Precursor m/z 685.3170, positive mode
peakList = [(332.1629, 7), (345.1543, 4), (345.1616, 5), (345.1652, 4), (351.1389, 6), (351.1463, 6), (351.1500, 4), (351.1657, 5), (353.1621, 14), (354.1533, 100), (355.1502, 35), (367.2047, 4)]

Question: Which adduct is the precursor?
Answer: [2M+Na]+
Question: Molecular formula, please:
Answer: C16H21N5O3
Question: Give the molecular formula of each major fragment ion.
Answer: 354.1533 C16H21N5NaO3+
Question: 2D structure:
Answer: CCOc1cc(C(=O)N2CCOC(c3nc(CC)n[nH]3)C2)ccn1
Question: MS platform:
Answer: Bruker timsTOF Pro 2
Question: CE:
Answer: 20/40/60 eV combined
Question: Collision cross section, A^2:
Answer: 261.6
